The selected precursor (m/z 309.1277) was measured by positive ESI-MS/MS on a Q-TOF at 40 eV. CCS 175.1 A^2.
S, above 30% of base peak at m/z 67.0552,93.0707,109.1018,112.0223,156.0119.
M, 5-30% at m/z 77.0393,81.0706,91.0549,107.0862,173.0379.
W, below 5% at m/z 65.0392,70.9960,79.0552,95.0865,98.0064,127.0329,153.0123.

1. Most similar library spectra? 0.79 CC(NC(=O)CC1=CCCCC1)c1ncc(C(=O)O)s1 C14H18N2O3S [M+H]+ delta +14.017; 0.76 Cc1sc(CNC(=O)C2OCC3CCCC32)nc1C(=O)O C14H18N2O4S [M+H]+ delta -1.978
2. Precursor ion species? [M+H]+
3. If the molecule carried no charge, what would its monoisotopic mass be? 308.1195
4. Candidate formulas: C9H19F3N2O6 (+2.9 ppm), C15H20N2O3S (+3.1 ppm), C14H22ClFO4 (+4.4 ppm), C17H21ClO3 (+8.1 ppm), C16H21O4P (+8.7 ppm); 42 CHNOPSFCl formulas within 10 ppm
5. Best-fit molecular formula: C15H20N2O3S
6. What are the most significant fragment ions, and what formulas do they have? 156.0119 C6H6NO2S+; 112.0223 C5H6NS+; 109.1018 C8H13+; 93.0707 C7H9+; 67.0552 C5H7+
7. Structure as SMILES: CC1CC2CC2CC1C(=O)NCc1nc(CC(=O)O)cs1
